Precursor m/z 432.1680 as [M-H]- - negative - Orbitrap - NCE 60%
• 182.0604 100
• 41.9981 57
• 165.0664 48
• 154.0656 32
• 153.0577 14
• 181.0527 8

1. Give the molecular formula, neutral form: C23H23N5O4
2. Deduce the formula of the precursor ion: C23H22N5O4-
3. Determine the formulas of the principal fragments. 165.0664 C8H9N2O2-, 41.9981 CNO-
4. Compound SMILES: o1nc(C)c2c(C(=O)NCC3CCCC34NC(=O)NC4=O)cc(-c3ccc(C)cc3)nc12
